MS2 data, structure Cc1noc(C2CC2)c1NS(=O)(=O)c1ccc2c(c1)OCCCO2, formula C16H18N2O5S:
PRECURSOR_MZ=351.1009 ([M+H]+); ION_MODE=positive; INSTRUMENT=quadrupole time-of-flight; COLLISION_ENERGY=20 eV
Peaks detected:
LARGE:
149.0605 [C9H9O2+] / 213.0224 [C9H9O4S+]
MEDIUM:
138.0793 [C7H10N2O+] / 165.0559 / 177.0664 / 197.0276 [C9H9O3S+] / 351.1015 [C16H19N2O5S+]
SMALL:
107.0136 [C6H3O2+]
